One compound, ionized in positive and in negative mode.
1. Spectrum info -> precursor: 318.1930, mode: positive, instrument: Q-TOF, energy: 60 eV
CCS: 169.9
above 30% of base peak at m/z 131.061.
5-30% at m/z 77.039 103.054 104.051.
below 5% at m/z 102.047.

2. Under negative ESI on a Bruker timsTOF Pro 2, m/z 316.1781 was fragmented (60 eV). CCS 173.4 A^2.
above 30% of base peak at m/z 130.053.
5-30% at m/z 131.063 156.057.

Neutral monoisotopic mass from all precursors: 317.1857 from 318.1930 as [M+H]+, 317.1854 from 316.1781 as [M-H]-.
Molecular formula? C16H23N5O2
Can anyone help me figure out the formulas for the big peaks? from the [M+H]+ precursor, 131.061 C8H7N2+; 77.039 C6H5+
Give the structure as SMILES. CN(CC(N)=O)CC1CN(Cc2ccc3cn[nH]c3c2)CCO1
